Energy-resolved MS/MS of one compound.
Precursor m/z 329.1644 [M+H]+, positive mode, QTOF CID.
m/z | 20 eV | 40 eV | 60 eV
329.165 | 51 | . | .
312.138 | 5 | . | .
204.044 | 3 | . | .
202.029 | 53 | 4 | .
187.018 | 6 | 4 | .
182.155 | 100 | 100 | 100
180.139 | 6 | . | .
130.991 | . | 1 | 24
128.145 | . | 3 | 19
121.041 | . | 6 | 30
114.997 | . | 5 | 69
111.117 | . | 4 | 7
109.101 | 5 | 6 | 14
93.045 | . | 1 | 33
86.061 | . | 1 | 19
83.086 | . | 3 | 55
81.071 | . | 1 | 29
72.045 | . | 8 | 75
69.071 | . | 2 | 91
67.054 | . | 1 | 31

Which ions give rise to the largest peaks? 182.155 C11H20NO+; 130.991 C3H3N2O2S+; 128.145 C8H18N+; 121.041 C6H5N2O+; 114.997 C3H3N2OS+; 109.101 C8H13+; 93.045 C5H5N2+; 86.061 C4H8NO+. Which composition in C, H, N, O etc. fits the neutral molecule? C14H24N4O3S. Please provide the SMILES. NS(=O)(=O)c1cnn(CCC(=O)NCCC2CCCCC2)c1.
